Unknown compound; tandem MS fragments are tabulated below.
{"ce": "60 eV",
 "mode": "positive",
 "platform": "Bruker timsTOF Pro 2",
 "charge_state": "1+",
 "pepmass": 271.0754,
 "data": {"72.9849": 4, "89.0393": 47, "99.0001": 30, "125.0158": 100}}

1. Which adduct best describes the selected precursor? [M+H]+
2. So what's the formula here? C14H11ClN4
3. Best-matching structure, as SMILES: c1cc(Cn2ccnc2-c2cnccn2)ccc1Cl
